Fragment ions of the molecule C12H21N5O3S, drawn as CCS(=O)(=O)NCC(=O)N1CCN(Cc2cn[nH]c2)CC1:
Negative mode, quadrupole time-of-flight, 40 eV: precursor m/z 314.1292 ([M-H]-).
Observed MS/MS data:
m/z (Th),rel_int
63.9620,5
93.0015,42
206.0602,18
234.0920,100
CCS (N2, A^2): 168.9
